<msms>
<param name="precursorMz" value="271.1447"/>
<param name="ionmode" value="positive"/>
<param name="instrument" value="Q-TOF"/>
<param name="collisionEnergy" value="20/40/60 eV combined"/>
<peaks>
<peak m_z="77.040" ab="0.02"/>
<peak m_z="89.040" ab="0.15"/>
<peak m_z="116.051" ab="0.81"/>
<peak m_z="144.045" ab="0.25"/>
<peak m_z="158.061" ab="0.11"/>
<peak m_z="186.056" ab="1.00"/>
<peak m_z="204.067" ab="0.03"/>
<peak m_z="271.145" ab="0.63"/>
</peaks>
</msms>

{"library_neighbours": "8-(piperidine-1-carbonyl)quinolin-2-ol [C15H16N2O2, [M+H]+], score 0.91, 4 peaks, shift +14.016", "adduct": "[M+H]+", "formula": "C16H18N2O2", "smiles": "Cc1oc(-c2ccccc2)nc1C(=O)N1CCCCC1"}
